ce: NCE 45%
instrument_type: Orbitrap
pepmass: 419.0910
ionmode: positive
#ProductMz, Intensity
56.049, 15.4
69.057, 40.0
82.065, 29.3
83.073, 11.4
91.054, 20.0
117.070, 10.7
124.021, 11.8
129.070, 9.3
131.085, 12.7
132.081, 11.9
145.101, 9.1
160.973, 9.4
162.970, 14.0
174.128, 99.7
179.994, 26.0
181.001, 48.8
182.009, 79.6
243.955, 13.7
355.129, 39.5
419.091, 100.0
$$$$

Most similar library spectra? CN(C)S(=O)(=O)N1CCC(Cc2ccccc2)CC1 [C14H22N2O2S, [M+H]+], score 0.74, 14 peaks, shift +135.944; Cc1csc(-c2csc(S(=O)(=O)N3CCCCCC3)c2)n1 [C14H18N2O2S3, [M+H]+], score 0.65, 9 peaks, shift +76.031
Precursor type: [M+H]+
Exact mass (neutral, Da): 418.0843
Formula: C20H22N2O2S3
Annotate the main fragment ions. 182.009 C8H8NS2+; 181.001 C8H7NS2+; 174.128 C12H16N+; 82.065 C5H8N+; 69.057 C4H7N+
Identify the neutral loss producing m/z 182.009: C12H15NO2S
Which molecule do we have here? 4-BENZYL-1-{[4-(4-METHYL-1,3-THIAZOL-2-YL)THIOPHEN-2-YL]SULFONYL}PIPERIDINE
Any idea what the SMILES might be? c1c(-c2nc(C)cs2)csc1S(=O)(=O)N1CCC(Cc2ccccc2)CC1
